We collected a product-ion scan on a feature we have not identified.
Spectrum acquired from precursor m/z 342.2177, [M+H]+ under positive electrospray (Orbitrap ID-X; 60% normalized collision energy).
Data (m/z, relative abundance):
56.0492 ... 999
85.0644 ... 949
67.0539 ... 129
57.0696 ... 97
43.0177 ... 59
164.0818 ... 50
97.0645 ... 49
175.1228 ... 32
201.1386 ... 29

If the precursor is [M+H]+, then M = 342.2177 - 1.0073 = 341.2104 Da.
Got 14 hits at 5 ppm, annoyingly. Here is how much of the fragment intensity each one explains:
C20H27N3O2 +0.3 ppm, 100%
C10H25F2N9O2 +1.5 ppm, 98%
C17H28FN3O3 -3.1 ppm, 99%
C13H24FN9O +4.8 ppm, 100%
Parsimony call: C20H27N3O2 (+0.3 ppm, RDBE 9) beats C13H24FN9O, which covers the fragments equally but needs more heteroatom kinds.
Explained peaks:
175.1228 C11H15N2+, loss of C9H13NO2
97.0645 C6H9O+, loss of C14H19N3O
85.0644 C5H9O+, loss of C15H19N3O
67.0539 C5H7+, loss of C15H21N3O2
57.0696 C4H9+, loss of C16H19N3O2; butyl cation
56.0492 C3H6N+, loss of C17H22N2O2
43.0177 C2H3O+, loss of C18H25N3O
Possible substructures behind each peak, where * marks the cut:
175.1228 *n1c(C(C)(C)C)nc2ccccc21
85.0644 *C1CCCCO1
57.0696 *C(C)(C)C
56.0492 *C1CN(*)C1
Record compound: 2-tert-butyl-1-[1-(oxane-2-carbonyl)azetidin-3-yl]-1H-1,3-benzodiazole [C20H27N3O2] CC(C)(C)c1nc2ccccc2n1C1CN(C(=O)C2CCCCO2)C1
